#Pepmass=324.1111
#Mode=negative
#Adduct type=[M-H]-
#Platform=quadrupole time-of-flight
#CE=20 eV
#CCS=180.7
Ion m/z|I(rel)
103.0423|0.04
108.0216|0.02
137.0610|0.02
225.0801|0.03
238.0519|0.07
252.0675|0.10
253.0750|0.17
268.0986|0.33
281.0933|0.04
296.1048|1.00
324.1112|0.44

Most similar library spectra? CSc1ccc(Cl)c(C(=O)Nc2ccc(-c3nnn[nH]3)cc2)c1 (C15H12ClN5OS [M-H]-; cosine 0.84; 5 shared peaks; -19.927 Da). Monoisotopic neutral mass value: 325.1175. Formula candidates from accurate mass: C8H17ClFN9O2 (+1.8 ppm), C16H15N5O3 (+2.7 ppm), C8H19F4N5O2S (-3.6 ppm); 43 CHNOPSFCl formulas within 10 ppm. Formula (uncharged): C16H15N5O3. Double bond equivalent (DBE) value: 12. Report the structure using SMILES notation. COc1cc(OC)cc(C(=O)Nc2cccc(-c3nnn[nH]3)c2)c1.
